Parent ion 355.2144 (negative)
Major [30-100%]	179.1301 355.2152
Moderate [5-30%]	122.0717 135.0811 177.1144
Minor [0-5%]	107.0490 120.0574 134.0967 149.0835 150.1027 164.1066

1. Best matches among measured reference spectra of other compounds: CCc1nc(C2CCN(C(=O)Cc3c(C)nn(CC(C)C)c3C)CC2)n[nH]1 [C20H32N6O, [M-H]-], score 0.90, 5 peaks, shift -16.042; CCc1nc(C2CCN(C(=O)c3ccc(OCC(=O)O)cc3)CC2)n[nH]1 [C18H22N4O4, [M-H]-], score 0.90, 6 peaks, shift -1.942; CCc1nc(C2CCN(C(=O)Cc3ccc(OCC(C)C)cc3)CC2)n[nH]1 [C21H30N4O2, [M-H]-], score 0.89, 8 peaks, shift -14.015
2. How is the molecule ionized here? [M-H]-
3. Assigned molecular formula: C20H28N4O2
4. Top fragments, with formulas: 179.1301 C9H15N4-, 177.1144 C9H13N4-, 135.0811 C9H11O-
5. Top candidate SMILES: CCc1nc(C2CCN(C(=O)COc3ccc(C(C)C)cc3)CC2)n[nH]1
6. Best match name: 1-[4-(5-ethyl-1H-1,2,4-triazol-3-yl)piperidin-1-yl]-2-[4-(propan-2-yl)phenoxy]ethan-1-one
7. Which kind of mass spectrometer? Bruker timsTOF Pro 2
8. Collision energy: 20/40/60 eV combined
9. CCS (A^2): 200.5
